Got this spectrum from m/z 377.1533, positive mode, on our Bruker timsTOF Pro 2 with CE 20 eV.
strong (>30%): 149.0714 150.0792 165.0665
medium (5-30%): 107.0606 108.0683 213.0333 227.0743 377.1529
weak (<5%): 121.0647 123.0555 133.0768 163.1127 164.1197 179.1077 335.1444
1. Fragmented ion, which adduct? [M+H]+
2. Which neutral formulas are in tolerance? C19H24N2O4S (+0.9 ppm), C22H21ClN4 (+1.5 ppm), C15H31F2O2PS2 (-2.9 ppm); 108 CHNOPSFCl formulas within 10 ppm
3. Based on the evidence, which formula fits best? C19H24N2O4S
4. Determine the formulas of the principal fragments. 227.0743 C11H15O3S+; 150.0792 C8H10N2O+; 149.0714 C8H9N2O+; 133.0768 C8H9N2+; 108.0683 C6H8N2+; 107.0606 C6H7N2+
5. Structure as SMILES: COc1cc(C)c(C(C)C)cc1S(=O)(=O)Nc1ccc(NC(C)=O)cc1
